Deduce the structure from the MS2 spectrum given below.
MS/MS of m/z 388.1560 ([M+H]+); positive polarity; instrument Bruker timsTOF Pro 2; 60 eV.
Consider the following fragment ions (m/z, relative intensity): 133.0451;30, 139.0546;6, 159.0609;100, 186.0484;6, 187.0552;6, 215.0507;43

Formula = C21H22FNO5
Smiles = O=C(O)CCN(C(=O)c1ccc(Oc2cccc(F)c2)cc1)C1CCOCC1
